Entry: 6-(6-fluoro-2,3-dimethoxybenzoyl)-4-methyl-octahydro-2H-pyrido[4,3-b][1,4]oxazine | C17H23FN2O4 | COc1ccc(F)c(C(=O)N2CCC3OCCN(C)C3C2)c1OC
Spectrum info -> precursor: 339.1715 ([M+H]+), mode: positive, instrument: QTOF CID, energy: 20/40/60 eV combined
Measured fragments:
# Faint [0-5%]
138.0120 264.1037 140.1079
# Moderate [5-30%]
139.0198 168.0226
# Intense [30-100%]
183.0463 339.1719 140.0277
CCS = 179.5
